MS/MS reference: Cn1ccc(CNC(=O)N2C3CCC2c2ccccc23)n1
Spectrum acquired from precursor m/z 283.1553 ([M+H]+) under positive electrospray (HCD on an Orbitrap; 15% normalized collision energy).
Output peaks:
(95.060 69.7) (C5H7N2+); (112.087 100.0) (C5H10N3+); (129.070 20.6) (C10H9+); (138.066 14.0) (C6H8N3O+); (146.096 13.3) (C10H12N+); (155.093 12.8) (C6H11N4O+).
